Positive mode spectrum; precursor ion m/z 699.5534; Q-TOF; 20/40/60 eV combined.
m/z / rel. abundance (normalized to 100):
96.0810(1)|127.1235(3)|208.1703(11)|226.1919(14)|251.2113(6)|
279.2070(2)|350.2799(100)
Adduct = [2M+H]+
Neutral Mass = 349.2729
Formula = C20H35N3O2
Fragments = 350.2799 C20H36N3O2+; 251.2113 C15H27N2O+; 226.1919 C12H24N3O+; 208.1703 C13H22NO+
Smiles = CC1CN(C(=O)CC2CCCCC2)CC1CNCC(=O)NCC1CC1
